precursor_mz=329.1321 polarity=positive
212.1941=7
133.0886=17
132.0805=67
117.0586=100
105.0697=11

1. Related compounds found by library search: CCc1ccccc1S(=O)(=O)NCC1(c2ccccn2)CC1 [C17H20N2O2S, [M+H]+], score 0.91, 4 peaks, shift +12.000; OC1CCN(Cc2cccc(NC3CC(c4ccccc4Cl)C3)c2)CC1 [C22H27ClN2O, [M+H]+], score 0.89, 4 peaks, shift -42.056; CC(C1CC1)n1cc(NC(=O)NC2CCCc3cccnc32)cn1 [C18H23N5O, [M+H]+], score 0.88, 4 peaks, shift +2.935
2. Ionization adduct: [M+H]+
3. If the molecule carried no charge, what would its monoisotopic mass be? 328.1245
4. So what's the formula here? C18H20N2O2S
5. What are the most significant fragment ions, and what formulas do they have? 133.0886 C9H11N+; 132.0805 C9H10N+; 117.0586 C8H7N+
6. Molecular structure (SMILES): O=S(=O)(N1CCc2ccccc2C1)N1CCC1c1ccccc1
7. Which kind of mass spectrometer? Bruker timsTOF Pro 2
8. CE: 60 eV
9. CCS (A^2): 247.0
